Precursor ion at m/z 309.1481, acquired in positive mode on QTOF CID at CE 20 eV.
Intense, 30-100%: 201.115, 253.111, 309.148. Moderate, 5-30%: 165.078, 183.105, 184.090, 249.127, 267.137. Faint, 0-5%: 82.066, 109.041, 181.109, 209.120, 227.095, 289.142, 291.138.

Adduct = [M+H]+
Precursor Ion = C13H18FN6O2+
Fragments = 267.137 C11H16FN6O+, 249.127 C11H14FN6+, 201.115 C8H14FN4O+, 184.090 C8H11FN3O+, 183.105 C8H12FN4+
Formula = C13H17FN6O2
Rdbe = 8
Smiles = c1[nH]c(C)nc1C(=O)NCC1CC(F)CN1c1nnc(C)o1
